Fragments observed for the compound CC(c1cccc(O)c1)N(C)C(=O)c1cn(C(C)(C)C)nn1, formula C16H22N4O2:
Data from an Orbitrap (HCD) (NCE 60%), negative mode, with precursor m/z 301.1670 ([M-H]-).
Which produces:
mz = [65.9980, 96.0813, 117.0341, 118.0293, 118.0417, 119.0497, 131.0368, 132.0446, 144.0449, 148.0762, 158.0604, 159.0684, 160.0763, 173.0477, 174.0555, 184.0397, 185.0474, 201.0664, 212.0711];
intensity = [0.24, 0.06, 0.11, 0.08, 0.05, 1.00, 0.04, 0.04, 0.22, 0.16, 0.19, 0.04, 0.04, 0.10, 0.04, 0.10, 0.04, 0.10, 0.05];
